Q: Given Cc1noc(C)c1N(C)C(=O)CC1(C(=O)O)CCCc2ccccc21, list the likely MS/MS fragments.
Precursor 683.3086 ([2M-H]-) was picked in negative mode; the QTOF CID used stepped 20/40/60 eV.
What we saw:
[84.046, 25] [110.051, 33] [125.071, 53] [126.056, 23] [143.049, 157] [171.078, 23]
[171.081, 26] [189.090, 27] [202.122, 63] [213.092, 23] [297.159, 999] [341.151, 560]
